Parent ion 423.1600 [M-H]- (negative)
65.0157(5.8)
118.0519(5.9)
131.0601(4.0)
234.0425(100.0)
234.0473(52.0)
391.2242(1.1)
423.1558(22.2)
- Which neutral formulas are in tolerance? C23H25ClN4O2 (+1.6 ppm), C18H30F6S2 (-4.8 ppm), C13H28ClF3N6O2S (+8.9 ppm); 175 CHNOPSFCl formulas within 10 ppm
- Which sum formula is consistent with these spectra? C23H25ClN4O2
- Which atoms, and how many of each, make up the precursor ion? C23H24ClN4O2-
- Write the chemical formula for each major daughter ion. 234.0425 C11H9ClN3O-, 131.0601 C8H7N2-
- Can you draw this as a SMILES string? O=c1c(Cl)c(NCc2ccccc2CN2CCOCC2)cnn1Cc1ccccc1
- Compound: 2-benzyl-4-chloro-5-[({2-[(morpholin-4-yl)methyl]phenyl}methyl)amino]-2,3-dihydropyridazin-3-one
- Which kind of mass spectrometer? Bruker timsTOF Pro 2
- Energy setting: stepped 20/40/60 eV
- CCS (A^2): 205.8
